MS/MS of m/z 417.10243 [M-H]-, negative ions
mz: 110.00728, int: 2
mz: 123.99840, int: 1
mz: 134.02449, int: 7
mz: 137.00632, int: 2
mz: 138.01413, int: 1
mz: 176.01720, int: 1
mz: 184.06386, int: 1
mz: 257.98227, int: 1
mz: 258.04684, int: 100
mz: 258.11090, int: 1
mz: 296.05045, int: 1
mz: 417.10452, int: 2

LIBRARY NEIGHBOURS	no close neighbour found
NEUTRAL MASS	418.1100
FORMULA	C22H18N4O3S
FRAGMENTS	258.04684 C13H10N2O2S-, 134.02449 C7H4NO2-
RDBE	16
SMILES	O=C(CSc1ccncc1)Nc1ccc(OCc2nnc(-c3ccccc3)o2)cc1
NAME	N-{4-[(5-PHENYL-1,3,4-OXADIAZOL-2-YL)METHOXY]PHENYL}-2-(PYRIDIN-4-YLSULFANYL)ACETAMIDE
INSTRUMENT	Orbitrap ID-X
COLLISION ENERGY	20% (normalized)
